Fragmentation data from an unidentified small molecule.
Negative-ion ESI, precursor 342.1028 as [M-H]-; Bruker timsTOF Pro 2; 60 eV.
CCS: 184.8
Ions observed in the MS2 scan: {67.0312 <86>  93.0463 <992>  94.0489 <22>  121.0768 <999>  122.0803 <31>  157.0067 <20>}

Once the [M-H]- adduct is accounted for, M = 342.1028 + 1.0073 = 343.1101 Da.
Accurate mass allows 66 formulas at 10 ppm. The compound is C16H17N5O2S (-0.6 ppm, 11 rings plus double bonds).
Main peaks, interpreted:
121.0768 C7H9N2-, loss of C9H7N3O2S
93.0463 C5H5N2-, loss of C11H11N3O2S
67.0312 C3H3N2-, loss of C13H13N3O2S
Cleavage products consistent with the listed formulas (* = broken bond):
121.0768 *c1cnn(C2CCC2)c1
The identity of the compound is O=S(=O)(Nc1cc(-c2ccccc2)n[nH]1)c1cnn(C2CCC2)c1, formula C16H17N5O2S.
